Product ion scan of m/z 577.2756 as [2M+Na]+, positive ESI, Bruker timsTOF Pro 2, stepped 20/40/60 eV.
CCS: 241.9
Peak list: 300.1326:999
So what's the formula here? C14H19N3O3. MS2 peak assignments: 300.1326 C14H19N3NaO3+. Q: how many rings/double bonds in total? 7.
